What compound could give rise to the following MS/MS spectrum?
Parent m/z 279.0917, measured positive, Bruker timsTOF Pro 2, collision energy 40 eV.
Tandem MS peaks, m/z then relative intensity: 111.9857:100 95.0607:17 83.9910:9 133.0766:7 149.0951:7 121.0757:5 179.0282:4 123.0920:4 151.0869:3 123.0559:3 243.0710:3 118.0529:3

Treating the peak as [M+H]+ leaves a neutral of 279.0917 - 1.0073 = 278.0844 Da.
10 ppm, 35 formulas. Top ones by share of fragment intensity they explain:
C9H15FN4O3S -1.7 ppm, 98%
C12H14N4O2S +2.4 ppm, 100%
C10H19N2O3PS -3.5 ppm, 93%
Fragment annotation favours C12H14N4O2S, with a +2.4 ppm error and RDBE of 8.
Given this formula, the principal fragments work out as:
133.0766 C8H9N2+, loss of C4H6N2O2S
121.0757 C7H9N2+, loss of C5H6N2O2S
111.9857 C4H2NOS+, loss of C8H13N3O
95.0607 C5H7N2+, loss of C7H8N2O2S
83.9910 C3H2NS+, loss of C9H13N3O2
So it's Cn1cc(C2OCCC2NC(=O)c2cscn2)cn1, which fits C12H14N4O2S.
Stereochemical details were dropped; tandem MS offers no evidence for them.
